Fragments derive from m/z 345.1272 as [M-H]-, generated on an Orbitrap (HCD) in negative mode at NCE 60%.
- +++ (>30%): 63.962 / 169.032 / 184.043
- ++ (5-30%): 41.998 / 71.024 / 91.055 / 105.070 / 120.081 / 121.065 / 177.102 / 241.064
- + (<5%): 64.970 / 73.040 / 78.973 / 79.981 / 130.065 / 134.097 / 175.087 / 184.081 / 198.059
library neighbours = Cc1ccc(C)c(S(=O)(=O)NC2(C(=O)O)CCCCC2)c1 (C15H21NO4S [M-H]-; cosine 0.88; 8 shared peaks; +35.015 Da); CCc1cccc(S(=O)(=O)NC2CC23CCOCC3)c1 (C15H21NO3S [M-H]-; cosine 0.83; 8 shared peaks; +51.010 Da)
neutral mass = 346.1351
candidate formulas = C14H26F3O2PS (+0.4 ppm), C12H23N6O2PS (+1.1 ppm), C12H25Cl2FN4O2 (+1.8 ppm), C18H22N2O3S (-1.8 ppm), C9H21F2N6O4P (+4.3 ppm); 40 CHNOPSFCl formulas within 5 ppm
formula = C18H22N2O3S
fragments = 184.043 C8H10NO2S-; 169.032 C8H9O2S-; 120.081 C8H10N-; 91.055 C7H7-; 63.962 O2S-
smiles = Cc1ccc(C)c(S(=O)(=O)NCC(=O)NCCc2ccccc2)c1
